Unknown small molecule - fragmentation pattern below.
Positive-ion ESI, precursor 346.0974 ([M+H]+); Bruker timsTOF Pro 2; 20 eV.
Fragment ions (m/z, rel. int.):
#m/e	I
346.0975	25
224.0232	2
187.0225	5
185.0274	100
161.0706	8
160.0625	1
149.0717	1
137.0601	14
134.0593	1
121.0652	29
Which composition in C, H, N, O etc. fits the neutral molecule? C15H15N5O3S. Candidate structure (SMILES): S(=O)(=O)(Nc1cccnc1-n1cncn1)c1ccc(OC)cc1C.
